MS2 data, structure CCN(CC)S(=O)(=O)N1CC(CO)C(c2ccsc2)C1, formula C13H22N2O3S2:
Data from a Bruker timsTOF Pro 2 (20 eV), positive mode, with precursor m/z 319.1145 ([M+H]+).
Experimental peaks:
* 319.115/999
* 165.069/339
* 123.027/321
* 136.043/159
* 182.064/124
* 149.042/109
* 301.105/99
* 137.043/94
* 152.054/84
* 164.053/73
* 97.011/33
* 228.015/23
Collision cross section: 168.0
